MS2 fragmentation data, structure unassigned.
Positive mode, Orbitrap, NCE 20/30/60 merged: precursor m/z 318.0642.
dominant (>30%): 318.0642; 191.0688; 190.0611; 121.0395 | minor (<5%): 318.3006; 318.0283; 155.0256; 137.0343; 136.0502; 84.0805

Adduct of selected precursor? [M+H]+. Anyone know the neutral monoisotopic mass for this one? 317.0567. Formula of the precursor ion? C15H13ClN3O3+. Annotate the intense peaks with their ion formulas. 191.0688 C9H9N3O2+, 190.0611 C9H8N3O2+. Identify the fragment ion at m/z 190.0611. C9H8N3O2+. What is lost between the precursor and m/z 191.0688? C6H4ClO. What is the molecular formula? C15H12ClN3O3. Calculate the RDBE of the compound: 11. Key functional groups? benzene ring, pyridine, aryl chloride. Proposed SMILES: CC(Oc1cccc(Cl)c1)c1nc(-c2ccc(=O)[nH]c2)no1.
